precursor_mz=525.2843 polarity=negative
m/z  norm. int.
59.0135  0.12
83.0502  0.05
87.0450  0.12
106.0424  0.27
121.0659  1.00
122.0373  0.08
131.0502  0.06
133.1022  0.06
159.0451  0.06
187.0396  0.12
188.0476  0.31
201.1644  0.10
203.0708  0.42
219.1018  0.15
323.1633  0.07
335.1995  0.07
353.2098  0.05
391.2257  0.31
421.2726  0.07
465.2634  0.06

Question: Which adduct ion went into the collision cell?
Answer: [M-H]-
Question: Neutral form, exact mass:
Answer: 526.2931
Question: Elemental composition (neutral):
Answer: C31H42O7
Question: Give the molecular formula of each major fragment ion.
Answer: 391.2257 C26H31O3-; 203.0708 C12H11O3-; 188.0476 C11H8O3-; 121.0659 C8H9O-; 106.0424 C7H6O-
Question: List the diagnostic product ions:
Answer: 59.0135 = acetate or sugar cross-ring ion
Question: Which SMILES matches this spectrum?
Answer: CC(=O)OC1CC2(C)C(CCC3C4(C)C=CC(=O)C(C)C4C(O)C(=O)C32C)C1=C(CCC=C(C)C)C(=O)O
Question: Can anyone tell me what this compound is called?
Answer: Helvolinic acid
Question: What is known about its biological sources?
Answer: Chaetomidium setosum, Cephalosporium caerulens
Question: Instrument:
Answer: Orbitrap ID-X, MSn scans merged into one pseudo-MS2
Question: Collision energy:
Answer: NCE 20/30/40/60 merged
